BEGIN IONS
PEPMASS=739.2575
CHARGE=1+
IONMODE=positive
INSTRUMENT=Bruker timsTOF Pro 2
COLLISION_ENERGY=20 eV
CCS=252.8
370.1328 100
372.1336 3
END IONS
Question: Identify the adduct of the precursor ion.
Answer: [2M+H]+
Question: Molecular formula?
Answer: C17H23NO6S
Question: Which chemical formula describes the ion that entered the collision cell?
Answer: C34H47N2O12S2+
Question: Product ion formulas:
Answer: 370.1328 C17H24NO6S+
Question: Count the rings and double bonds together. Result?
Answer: 7
